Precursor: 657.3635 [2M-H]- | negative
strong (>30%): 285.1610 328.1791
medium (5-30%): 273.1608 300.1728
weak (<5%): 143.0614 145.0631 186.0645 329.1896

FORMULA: C17H23N5O2
SMILES: CC1CCCCC1OCC(=O)Nc1ccc(Cc2nnn[nH]2)cc1
INSTRUMENT: Bruker timsTOF Pro 2
COLLISION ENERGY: 60 eV
CCS: 251.2
